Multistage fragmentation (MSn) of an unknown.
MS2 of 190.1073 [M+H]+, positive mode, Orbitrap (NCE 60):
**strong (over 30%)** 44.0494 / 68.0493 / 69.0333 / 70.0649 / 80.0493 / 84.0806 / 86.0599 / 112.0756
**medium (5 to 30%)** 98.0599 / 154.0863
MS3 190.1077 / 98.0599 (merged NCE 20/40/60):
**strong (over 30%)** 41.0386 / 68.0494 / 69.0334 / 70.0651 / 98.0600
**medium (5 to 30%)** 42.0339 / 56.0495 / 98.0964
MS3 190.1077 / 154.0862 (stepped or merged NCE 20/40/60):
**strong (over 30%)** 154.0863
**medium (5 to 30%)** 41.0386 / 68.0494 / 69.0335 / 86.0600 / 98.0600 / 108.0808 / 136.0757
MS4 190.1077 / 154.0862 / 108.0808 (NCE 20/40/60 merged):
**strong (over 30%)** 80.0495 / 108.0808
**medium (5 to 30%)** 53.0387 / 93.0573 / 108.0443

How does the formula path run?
C8H16NO4+, minus C3H8O3 gives C5H8NO+
C8H16NO4+, minus H4O2 gives C8H12NO2+, minus CH2O2 gives C7H10N+
Formula: C8H15NO4
Smiles: OC1CN2CCC(O)C2C(O)C1O
Name: castanospermine
